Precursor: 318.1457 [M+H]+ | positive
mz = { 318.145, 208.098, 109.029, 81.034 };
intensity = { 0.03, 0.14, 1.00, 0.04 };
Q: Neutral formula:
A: C16H19N3O4
Q: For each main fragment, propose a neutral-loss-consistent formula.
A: 208.098 C11H14NO3+, 109.029 C6H5O2+, 81.034 C5H5O+
Q: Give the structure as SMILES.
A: Cc1cc(C(=O)N2CCOC(C)C2c2nc(C3CC3)no2)co1
Q: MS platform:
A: Bruker timsTOF Pro 2
Q: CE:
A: 20/40/60 eV combined
Q: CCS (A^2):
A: 173.8
